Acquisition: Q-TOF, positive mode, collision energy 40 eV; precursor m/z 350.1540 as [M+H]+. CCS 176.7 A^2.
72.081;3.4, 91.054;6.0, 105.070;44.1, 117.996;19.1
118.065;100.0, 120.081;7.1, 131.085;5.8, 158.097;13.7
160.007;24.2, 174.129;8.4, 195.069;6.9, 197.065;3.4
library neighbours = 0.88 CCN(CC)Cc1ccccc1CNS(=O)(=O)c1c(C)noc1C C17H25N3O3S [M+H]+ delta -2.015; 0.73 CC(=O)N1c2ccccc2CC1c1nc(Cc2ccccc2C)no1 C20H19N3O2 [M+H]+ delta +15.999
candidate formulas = C17H23N3O3S (+2.0 ppm), C14H21F6NO2 (-2.6 ppm), C12H24ClN7OS (+4.5 ppm), C9H19F4N7O3 (-5.2 ppm); 61 CHNOPSFCl formulas within 10 ppm
formula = C17H23N3O3S
precursor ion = C17H24N3O3S+
diagnostic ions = 91.054 = benzyl/tropylium
smiles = Cc1noc(C)c1S(=O)(=O)NCc1ccccc1CN1CCCC1
